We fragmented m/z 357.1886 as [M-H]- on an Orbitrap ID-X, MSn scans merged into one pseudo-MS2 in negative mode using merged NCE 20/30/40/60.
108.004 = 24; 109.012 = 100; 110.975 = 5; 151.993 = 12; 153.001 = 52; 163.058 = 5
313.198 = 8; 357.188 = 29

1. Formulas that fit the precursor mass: C12H28F2N6O2S (-1.0 ppm), C14H26N6O5 (-1.7 ppm), C22H30O2S (-2.2 ppm), C16H29F3O5 (-2.3 ppm), C11H27FN6O6 (-4.8 ppm); 23 CHNOPSFCl formulas within 5 ppm
2. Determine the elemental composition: C22H30O2S
3. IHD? 8
4. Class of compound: Prenol lipids / Sesquiterpenoids
5. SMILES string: CC(C)=CCCC(C)=CCCC(C)=CCSc1ccccc1C(=O)O
6. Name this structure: Salirasib
